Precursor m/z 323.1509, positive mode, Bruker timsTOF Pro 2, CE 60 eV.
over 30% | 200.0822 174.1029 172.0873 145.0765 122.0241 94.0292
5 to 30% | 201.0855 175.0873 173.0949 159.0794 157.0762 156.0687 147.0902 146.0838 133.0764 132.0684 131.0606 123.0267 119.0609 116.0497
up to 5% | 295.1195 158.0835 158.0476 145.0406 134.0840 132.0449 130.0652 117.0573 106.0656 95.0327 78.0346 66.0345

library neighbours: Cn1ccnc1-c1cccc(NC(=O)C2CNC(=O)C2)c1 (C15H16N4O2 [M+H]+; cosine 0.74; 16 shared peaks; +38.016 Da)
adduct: [M+H]+
formula: C18H18N4O2
precursor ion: C18H19N4O2+
smiles: CCOc1ccc(C(=O)Nc2cccc(-c3nccn3C)c2)cn1
